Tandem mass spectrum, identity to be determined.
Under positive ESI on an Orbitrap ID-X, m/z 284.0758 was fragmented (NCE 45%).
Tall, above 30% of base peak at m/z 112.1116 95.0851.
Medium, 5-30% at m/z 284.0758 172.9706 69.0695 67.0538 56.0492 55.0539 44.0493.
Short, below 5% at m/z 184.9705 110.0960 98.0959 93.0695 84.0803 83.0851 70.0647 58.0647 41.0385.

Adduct [M+H]+ -> M = 284.0758 - 1.0073 = 283.0685 Da
Allowing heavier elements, C12H18BrN3 fits at +0.4 ppm (RDBE 5).
Key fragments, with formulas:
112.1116 C7H14N+, loss of C5H5BrN2
95.0851 C7H11+, loss of C5H8BrN3
69.0695 C5H9+, loss of C7H10BrN3
67.0538 C5H7+, loss of C7H12BrN3
44.0493 C2H6N+, loss of C10H13BrN2
Fragment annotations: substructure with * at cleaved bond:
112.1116 *CC1CCC(C)CN1
69.0695 *CCC(C)C*
67.0538 *CCC(C)C*
The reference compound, CC1CCC(CNc2ccc(Br)cn2)NC1, has the formula C12H18BrN3.
